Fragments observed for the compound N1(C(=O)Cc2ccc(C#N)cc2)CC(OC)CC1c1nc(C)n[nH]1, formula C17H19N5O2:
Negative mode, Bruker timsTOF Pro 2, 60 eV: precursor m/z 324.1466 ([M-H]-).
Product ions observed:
142.0292 100
114.0339 69
107.0362 62
147.0676 61
149.0833 59
181.1099 54
122.0720 21
